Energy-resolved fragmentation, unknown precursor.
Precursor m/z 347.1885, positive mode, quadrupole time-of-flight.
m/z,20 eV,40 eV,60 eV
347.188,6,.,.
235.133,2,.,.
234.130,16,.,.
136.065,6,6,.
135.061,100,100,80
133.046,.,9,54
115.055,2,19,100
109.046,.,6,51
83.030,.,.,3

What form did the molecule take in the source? [M+H]+. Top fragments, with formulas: 234.130 C14H17FNO+, 135.061 C9H8F+, 133.046 C9H6F+, 109.046 C7H6F+. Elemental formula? C18H23FN4O2. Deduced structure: CCn1c(C2CC(OC)CN2CC=Cc2ccc(F)cc2)n[nH]c1=O.
